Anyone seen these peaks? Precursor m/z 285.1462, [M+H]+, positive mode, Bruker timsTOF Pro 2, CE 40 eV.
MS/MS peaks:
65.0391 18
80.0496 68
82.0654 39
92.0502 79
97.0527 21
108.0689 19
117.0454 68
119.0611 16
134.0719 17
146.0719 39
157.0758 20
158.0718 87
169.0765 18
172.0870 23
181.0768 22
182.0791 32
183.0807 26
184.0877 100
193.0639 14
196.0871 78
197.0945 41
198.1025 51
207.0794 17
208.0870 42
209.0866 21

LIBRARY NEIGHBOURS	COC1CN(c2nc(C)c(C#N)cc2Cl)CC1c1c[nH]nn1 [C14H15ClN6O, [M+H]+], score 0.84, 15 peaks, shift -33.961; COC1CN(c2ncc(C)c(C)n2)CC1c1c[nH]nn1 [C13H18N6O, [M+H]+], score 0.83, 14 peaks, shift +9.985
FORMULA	C14H16N6O
RDBE	10
GROUPS	methoxy; nitrile; pyridine; pyrrolidine
NAME	2-[(3S,4S)-3-methoxy-4-(1H-1,2,3-triazol-4-yl)pyrrolidin-1-yl]-4-methylpyridine-3-carbonitrile
SMILES	COC1CN(c2nccc(C)c2C#N)CC1c1c[nH]nn1
